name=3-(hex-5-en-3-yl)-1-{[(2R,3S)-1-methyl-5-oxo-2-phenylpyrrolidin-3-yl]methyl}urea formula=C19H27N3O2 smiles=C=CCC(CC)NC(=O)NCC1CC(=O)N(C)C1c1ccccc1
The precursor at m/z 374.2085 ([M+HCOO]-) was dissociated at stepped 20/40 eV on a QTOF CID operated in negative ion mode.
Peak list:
mz:246.125 int:1.000 | mz:246.131 int:0.202 | mz:328.202 int:0.329.
CCS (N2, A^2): 192.5
